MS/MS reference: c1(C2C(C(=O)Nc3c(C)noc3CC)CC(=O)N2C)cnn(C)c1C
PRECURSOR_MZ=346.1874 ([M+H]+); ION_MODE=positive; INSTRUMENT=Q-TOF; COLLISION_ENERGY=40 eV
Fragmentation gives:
96.045   3% [C5H6NO+];
97.076   4% [C5H9N2+];
98.061   24% [C5H8NO+];
107.061   3% [C6H7N2+];
109.076   2% [C6H9N2+];
123.056   100% [C6H7N2O+];
124.040   6% [C6H6NO2+];
125.071   14% [C6H9N2O+];
133.077   18% [C8H9N2+];
135.092   44% [C8H11N2+];
138.103   19% [C7H12N3+];
149.071   9% [C8H9N2O+];
153.066   20% [C7H9N2O2+];
161.072   36% [C9H9N2O+];
163.087   7% [C9H11N2O+];
164.119   3% [C9H14N3+];
190.098   22% [C10H12N3O+];
192.114   24% [C10H14N3O+];
220.108   3% [C11H14N3O2+];
246.124   2%
Collision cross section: 187.8
